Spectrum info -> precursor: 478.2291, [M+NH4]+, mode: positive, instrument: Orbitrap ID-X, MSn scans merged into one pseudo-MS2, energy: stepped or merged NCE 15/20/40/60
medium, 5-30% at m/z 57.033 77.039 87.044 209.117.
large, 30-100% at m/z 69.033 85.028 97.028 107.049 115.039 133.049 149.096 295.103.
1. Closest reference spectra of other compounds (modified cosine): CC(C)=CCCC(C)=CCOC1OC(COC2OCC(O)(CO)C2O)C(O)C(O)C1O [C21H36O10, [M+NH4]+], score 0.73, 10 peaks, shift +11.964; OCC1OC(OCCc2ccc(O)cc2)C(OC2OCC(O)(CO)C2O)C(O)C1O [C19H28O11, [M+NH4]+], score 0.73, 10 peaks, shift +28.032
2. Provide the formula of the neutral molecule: C21H32O11
3. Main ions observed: 149.096 C10H13O+; 133.049 C5H9O4+; 115.039 C5H7O3+; 107.049 C7H7O+; 69.033 C4H5O+
4. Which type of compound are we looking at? Lipids and lipid-like molecules > Fatty Acyls > Fatty acyl glycosides
5. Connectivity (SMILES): CC(CCc1ccc(O)cc1)OC1OC(COC2OCC(O)(CO)C2O)C(O)C(O)C1O
6. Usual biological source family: Betulaceae
